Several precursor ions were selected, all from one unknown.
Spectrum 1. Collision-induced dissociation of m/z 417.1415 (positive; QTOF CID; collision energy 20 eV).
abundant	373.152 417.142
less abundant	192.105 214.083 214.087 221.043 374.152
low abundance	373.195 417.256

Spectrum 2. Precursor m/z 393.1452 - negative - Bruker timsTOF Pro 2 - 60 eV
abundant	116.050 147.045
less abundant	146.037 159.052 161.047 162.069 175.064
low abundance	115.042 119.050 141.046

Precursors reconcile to 394.1523 from 417.1415 as [M+Na]+, 394.1525 from 393.1452 as [M-H]-.
- State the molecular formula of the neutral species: C22H22N2O5
- Which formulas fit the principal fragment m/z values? from the [M+Na]+ precursor, 373.152 C21H22N2NaO3+, 214.087 C13H12NO2+, 214.083 C11H13NNaO2+
- Annotation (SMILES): COc1cc2c(cc1OC)C(CC(=O)O)N(C(=O)c1cc3ccccc3[nH]1)CC2
- What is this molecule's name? 2-[2-(1H-indole-2-carbonyl)-6,7-dimethoxy-1,2,3,4-tetrahydroisoquinolin-1-yl]acetic acid
